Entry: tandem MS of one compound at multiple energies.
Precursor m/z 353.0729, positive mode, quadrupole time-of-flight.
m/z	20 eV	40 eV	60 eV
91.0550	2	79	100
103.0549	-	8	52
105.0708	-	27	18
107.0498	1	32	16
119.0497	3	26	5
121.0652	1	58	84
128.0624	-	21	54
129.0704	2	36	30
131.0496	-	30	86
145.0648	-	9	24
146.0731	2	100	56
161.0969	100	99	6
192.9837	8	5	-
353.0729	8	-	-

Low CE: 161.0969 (C11H13O+) most intense. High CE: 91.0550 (C7H7+) most intense.
adduct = [M+H]+
fragments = 161.0969 C11H13O+, 145.0648 C10H9O+, 131.0496 C9H7O+, 129.0704 C10H9+, 128.0624 C10H8+, 121.0652 C8H9O+, 119.0497 C8H7O+, 107.0498 C7H7O+
formula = C16H17ClN2O3S
smiles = COc1cccc(C2CC(N(C)C(=O)c3snc(O)c3Cl)C2)c1
